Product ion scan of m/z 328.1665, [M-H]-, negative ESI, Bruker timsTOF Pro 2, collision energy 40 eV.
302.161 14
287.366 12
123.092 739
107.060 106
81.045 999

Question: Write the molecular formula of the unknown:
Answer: C18H23N3O3
Question: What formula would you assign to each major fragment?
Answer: 123.092 C7H11N2-; 107.060 C6H7N2-; 81.045 C4H5N2-
Question: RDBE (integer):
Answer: 9
Question: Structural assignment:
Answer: CCC(NC(=O)c1cnn(C(C)C)c1C)(C(=O)O)c1ccccc1
